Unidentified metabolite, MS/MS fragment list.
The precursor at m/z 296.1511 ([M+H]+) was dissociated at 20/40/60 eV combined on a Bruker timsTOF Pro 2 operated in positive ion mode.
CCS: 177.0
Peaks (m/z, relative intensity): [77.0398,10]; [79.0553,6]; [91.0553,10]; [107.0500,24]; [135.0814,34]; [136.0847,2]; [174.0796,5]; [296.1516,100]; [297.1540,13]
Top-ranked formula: C16H17N5O
Which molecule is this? N-[(3-ethoxyphenyl)methyl]-6-(1H-pyrazol-1-yl)pyrazin-2-amine
Structural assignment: c1(CNc2cncc(-n3cccn3)n2)cccc(OCC)c1
